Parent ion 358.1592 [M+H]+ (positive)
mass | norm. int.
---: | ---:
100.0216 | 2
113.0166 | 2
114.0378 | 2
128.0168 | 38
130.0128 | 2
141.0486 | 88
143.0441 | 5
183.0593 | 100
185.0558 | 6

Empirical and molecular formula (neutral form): C19H23N3O2S. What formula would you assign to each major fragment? 183.0593 C8H11N2OS+, 141.0486 C6H9N2S+. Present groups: amide, phenol, tertiary amine, benzene ring, thiazole. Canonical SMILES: CCN(C(C)=O)c1nc(CN2CC=C(c3ccc(O)cc3)CC2)cs1. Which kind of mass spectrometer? Bruker timsTOF Pro 2. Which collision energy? 40 eV. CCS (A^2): 191.6.
